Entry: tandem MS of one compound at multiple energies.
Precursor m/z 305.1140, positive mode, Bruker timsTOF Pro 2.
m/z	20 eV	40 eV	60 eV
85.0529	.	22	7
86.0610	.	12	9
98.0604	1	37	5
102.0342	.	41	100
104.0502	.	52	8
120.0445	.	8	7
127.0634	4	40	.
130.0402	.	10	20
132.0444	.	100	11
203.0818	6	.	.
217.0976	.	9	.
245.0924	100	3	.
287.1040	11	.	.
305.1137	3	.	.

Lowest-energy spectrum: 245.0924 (C13H13N2O3+) on top. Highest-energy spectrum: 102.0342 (C7H4N+) on top.
Precursor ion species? [M+H]+
What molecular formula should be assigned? C15H16N2O5
Candidate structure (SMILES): N#Cc1ccc(OCC(=O)N2CCOCC2CC(=O)O)cc1
